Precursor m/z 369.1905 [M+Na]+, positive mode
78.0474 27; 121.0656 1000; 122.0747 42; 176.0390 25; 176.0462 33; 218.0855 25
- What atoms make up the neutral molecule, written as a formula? C18H26N4O3
- Assigned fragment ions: 176.0462 C8H6N3O2+; 121.0656 C8H9O+
- What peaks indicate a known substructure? 121.0656 = methoxybenzyl
- Structural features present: methoxy; urea; benzene ring
- Propose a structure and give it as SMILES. COc1ccc(CN(C)C(=O)NCCCc2nc(C(C)C)no2)cc1
- Instrument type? Bruker timsTOF Pro 2
- CE: 40 eV
- Collision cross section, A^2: 182.7
